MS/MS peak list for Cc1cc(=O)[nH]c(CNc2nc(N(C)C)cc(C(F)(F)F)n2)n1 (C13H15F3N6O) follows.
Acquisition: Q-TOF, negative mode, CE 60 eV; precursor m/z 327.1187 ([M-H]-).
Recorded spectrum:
strong (>30%): 109.0402 [C5H5N2O-] 160.0130 [C5HF3N3-] 135.0676 [C6H7N4-] 205.0707 [C7H8F3N4-]
medium (5-30%): 189.0399 [C6H4F3N4-] 134.0351 122.0498 82.0298 162.0288 [C5H3F3N3-] 90.0097 148.0505 108.0576 136.0509 [C6H6N3O-] 187.0236 [C6H2F3N4-] 68.9967 [CF3-] 162.0550
Collision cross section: 182.1
